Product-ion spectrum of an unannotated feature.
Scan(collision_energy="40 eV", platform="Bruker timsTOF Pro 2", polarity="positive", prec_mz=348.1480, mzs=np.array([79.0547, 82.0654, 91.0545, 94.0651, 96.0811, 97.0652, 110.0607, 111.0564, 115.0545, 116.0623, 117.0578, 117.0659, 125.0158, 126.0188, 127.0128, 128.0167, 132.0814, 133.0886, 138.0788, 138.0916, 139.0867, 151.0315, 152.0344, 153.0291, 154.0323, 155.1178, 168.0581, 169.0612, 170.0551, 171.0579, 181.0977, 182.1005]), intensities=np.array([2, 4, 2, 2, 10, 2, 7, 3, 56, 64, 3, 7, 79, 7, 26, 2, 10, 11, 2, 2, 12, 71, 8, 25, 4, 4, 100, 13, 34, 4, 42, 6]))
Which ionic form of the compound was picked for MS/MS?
[M+H]+
What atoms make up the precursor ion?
C18H23ClN3O2+
Base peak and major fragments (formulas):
168.0581 C9H11ClN+, 151.0315 C9H8Cl+, 125.0158 C7H6Cl+, 116.0623 C9H8+, 115.0545 C9H7+
What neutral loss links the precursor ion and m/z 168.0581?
C9H12N2O2
State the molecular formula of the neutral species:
C18H22ClN3O2
Structure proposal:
Cc1noc(C)c1CCCNC(=O)NC1CC1c1cccc(Cl)c1
Give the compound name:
3-[2-(3-chlorophenyl)cyclopropyl]-1-[3-(3,5-dimethyl-1,2-oxazol-4-yl)propyl]urea
